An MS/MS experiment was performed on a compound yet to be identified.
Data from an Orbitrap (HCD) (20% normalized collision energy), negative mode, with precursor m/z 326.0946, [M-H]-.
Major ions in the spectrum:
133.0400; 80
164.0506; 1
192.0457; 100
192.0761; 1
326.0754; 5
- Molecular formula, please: C17H14FN3O3
- Top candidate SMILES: O=C(CCC(=O)Nc1noc2ccccc12)Nc1ccc(F)cc1
